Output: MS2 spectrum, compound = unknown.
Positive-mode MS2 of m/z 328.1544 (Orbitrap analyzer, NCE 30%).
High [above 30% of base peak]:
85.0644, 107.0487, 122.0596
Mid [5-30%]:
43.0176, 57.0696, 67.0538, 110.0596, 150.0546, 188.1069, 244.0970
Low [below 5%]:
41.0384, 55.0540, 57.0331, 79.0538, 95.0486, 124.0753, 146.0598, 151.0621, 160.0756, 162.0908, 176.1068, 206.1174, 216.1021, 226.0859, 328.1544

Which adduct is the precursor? [M+H]+. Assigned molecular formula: C19H21NO4. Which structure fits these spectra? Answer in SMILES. O=C(COc1ccccc1)Nc1cccc(OCC2CCCO2)c1.
